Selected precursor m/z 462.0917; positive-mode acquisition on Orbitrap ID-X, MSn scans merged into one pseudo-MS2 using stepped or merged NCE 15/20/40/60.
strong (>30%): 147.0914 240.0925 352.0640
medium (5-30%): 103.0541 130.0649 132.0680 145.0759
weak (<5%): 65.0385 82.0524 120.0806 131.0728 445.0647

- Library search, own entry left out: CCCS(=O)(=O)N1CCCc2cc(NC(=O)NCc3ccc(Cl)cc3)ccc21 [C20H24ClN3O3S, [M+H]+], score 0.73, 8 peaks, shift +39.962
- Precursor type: [M+NH4]+
- Formulas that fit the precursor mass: C18H21ClN2O5S2 (-0.4 ppm), C12H19ClF5N4O2PS (+0.8 ppm), C19H16F3O7P (-1.6 ppm), C11H19Cl2N8O5P (-3.2 ppm), C11H26ClN2O8PS2 (+5.0 ppm); 198 CHNOPSFCl formulas within 5 ppm
- Composition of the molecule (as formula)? C18H21ClN2O5S2
- Fragmentation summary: 352.0640 C16H17ClN2O3S+; 147.0914 C9H11N2+; 145.0759 C9H9N2+; 130.0649 C9H8N+; 103.0541 C8H7+
- SMILES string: O=S(=O)(Nc1ccc2c(c1)CCCN2S(=O)(=O)CC)c1cc(Cl)ccc1OC
